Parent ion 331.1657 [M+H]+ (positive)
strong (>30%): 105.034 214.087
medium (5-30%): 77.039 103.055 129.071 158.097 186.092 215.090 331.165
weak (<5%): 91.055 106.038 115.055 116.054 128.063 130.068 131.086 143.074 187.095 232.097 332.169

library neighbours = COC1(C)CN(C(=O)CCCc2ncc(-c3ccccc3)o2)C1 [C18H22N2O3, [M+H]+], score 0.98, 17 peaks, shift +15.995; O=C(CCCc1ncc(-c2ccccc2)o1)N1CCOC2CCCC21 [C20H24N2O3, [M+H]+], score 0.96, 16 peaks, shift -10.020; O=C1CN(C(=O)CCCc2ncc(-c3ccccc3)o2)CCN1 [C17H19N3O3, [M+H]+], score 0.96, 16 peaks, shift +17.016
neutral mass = 330.1580
formula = C18H22N2O4
fragments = 214.087 C13H12NO2+, 186.092 C12H12NO+, 158.097 C11H12N+, 130.068 C9H8N+, 77.039 C6H5+
rdbe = 9
smiles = CC(C)C(NC(=O)CCCc1ncc(-c2ccccc2)o1)C(=O)O
instrument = Bruker timsTOF Pro 2
collision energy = stepped 20/40/60 eV
ccs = 185.9
